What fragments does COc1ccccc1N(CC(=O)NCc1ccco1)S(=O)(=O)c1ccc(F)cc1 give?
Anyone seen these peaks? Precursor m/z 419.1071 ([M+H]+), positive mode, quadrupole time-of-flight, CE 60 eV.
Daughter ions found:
(136.076,100) C8H10NO+,(121.053,80) C7H7NO+,(120.045,32) C7H6NO+,(81.034,11) C5H5O+,(93.058,5) C6H7N+,(108.081,4) C7H10N+,(91.055,4) C7H7+,(106.065,3) C7H8N+
